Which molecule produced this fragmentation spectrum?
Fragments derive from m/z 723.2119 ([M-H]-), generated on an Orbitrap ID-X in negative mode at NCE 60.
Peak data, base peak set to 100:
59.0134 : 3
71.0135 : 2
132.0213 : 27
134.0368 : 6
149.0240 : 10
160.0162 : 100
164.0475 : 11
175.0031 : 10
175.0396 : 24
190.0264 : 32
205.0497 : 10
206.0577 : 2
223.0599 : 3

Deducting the [M-H]- adduct from the precursor gives 723.2119 + 1.0073 = 724.2192 Da.
Searched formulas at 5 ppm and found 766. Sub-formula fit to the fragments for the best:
C37H31F3N8O3S 0.0 ppm, 100%
C35H34F2N4O11 -0.1 ppm, 100%
C31H30F6N8O6 -0.1 ppm, 100%
C34H42Cl2F4O8 -0.2 ppm, 100%
C33H40O18 -3.2 ppm, 100%
Result: C33H40O18 (-3.2 ppm, RDBE 14). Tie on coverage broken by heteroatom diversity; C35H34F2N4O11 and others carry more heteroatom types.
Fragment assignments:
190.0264 C10H6O4-, loss of C23H33O14
175.0396 C10H7O3-, loss of C23H32O15
164.0475 C9H8O3-, loss of C24H31O15
160.0162 C9H4O3-, loss of C24H35O15
132.0213 C8H4O2-, loss of C25H35O16
Can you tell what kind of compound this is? Hydroxycinnamic acids and derivatives
Typical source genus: Brassica
Annotated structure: 1-Sinapoyl-2-feruloylgentiobiose (C33H40O18), C1(OC(=O)C=Cc2ccc(O)c(OC)c2)C(OC(=O)C=Cc2cc(OC)c(O)c(OC)c2)OC(COC2OC(CO)C(O)C(O)C2O)C(O)C1O
